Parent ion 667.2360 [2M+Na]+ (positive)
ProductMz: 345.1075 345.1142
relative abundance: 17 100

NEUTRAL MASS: 322.1241
FORMULA: C15H16F2N4O2
RDBE: 9
INSTRUMENT: Bruker timsTOF Pro 2
COLLISION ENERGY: 40 eV
CCS: 239.5
